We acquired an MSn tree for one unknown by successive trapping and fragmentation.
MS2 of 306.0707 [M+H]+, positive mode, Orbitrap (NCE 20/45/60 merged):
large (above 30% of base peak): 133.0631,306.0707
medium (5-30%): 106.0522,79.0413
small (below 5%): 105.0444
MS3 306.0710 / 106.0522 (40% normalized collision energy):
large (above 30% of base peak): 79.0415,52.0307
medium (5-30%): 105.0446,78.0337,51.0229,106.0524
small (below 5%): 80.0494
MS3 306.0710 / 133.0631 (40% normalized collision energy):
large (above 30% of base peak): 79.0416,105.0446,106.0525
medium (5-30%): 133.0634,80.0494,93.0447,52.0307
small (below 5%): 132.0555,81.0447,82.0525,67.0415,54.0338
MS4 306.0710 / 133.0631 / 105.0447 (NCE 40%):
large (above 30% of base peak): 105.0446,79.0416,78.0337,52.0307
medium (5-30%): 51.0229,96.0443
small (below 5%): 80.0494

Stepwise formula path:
C14H13FN3O2S+, minus C7H6FO2S gives C7H7N3+, minus CH2N gives C6H5N2+
Which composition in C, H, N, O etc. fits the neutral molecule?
C14H12FN3O2S
SMILES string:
c1(S(=O)(=O)Nc2ccn3nccc3c2)ccc(F)cc1C
